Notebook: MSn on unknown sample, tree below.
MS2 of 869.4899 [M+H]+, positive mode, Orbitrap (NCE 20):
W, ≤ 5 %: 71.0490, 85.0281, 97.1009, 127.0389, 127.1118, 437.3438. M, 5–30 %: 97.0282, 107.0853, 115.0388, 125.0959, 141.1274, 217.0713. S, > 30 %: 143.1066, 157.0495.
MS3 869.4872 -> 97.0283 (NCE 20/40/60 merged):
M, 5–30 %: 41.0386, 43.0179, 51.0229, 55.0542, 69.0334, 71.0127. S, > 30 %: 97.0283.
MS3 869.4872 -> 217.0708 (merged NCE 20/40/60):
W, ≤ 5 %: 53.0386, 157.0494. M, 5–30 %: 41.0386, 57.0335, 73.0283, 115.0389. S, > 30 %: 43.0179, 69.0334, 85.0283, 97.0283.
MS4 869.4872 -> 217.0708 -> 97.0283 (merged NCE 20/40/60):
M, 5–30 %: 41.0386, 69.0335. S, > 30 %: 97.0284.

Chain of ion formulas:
C45H73O16+ -(C40H68O14)-> C5H5O2+
C45H73O16+ -(C36H60O10)-> C9H13O6+ -(C4H8O4)-> C5H5O2+
- Proposed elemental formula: C45H72O16
- Tentative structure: CC(=O)OC1C(O)COC(OC2CCC34CC35CCC3(C)C(C6(C)CCC(C(C)(C)O)O6)C(O)CC3(C)C5CC(OC3OC(CO)C(O)C(O)C3O)C4C2(C)C)C1OC(C)=O
- Can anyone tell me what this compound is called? Astragaloside I
- Where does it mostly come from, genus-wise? Astragalus
